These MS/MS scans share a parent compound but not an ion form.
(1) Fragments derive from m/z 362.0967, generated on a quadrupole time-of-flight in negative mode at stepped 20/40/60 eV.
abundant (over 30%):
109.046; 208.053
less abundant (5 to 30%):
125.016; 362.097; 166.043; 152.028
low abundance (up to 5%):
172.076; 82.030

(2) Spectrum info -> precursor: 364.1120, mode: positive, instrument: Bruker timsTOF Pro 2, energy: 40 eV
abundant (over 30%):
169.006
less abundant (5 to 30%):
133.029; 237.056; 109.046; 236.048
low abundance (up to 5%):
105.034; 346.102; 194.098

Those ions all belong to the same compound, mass 363.1040 from 362.0967 as [M-H]-, 363.1047 from 364.1120 as [M+H]+.
Q: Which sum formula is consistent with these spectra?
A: C19H19ClFNO3
Q: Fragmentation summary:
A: from the [M-H]- precursor, 208.053 C11H11ClNO-; 166.043 C9H9ClN-; 152.028 C8H7ClN-; 125.016 C7H6Cl-; 109.046 C7H6F-
Q: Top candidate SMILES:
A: O=C(O)c1cccc(CN2CCC(O)(Cc3ccc(F)cc3)C2)c1Cl
